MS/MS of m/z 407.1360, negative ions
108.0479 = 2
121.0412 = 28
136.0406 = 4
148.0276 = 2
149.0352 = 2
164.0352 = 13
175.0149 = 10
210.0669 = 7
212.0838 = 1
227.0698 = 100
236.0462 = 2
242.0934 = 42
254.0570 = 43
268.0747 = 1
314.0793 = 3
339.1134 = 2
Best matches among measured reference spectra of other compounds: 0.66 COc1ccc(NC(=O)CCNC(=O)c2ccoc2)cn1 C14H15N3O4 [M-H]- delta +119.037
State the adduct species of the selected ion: [M-H]-
MONOISOTOPIC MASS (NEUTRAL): 408.1434
Based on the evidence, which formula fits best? C21H20N4O5
What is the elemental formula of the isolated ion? C21H19N4O5-
Candidate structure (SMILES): c1(C(=O)NC(C)C(=O)Nc2ccc(NC(=O)c3cccnc3)c(OC)c2)ccoc1
MS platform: Bruker timsTOF Pro 2
Collision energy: 40 eV
CCS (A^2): 208.9
